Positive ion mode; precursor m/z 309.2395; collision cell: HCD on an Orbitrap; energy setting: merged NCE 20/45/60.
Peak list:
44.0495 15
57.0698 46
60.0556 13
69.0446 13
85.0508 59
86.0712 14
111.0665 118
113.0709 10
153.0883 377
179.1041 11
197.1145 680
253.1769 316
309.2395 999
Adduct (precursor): [M+H]+. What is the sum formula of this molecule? C15H28N6O. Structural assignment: CCC(C)Nc1nc(NC(C)(C)C)nc(N2CCOCC2)n1.
